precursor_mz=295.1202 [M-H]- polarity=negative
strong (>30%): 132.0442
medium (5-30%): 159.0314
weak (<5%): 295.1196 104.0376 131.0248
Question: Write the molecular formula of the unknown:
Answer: C16H16N4O2
Question: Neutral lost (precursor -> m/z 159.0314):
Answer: C9H12O
Question: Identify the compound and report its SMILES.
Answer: CCOC(C(=O)Nc1ccc2[nH]nnc2c1)c1ccccc1
Question: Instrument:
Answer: Bruker timsTOF Pro 2
Question: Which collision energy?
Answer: 40 eV
Question: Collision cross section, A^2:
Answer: 185.9
